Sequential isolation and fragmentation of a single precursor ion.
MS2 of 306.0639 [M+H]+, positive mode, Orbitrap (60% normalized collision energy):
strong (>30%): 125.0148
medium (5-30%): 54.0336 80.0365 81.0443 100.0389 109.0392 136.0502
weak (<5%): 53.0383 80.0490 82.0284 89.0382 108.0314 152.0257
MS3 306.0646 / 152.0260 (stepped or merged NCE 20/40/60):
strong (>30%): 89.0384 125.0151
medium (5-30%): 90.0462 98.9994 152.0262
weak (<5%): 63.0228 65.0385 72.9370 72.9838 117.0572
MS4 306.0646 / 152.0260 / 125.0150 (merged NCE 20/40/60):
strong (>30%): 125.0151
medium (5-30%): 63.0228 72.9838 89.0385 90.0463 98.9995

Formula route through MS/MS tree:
C14H13ClN3O3+, minus C6H6N2O3 gives C8H7ClN+, minus CHN gives C7H6Cl+
Which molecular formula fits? C14H12ClN3O3
Assigned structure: O=C(O)CN(Cc1ccc(Cl)cc1)C(=O)c1ccnnc1
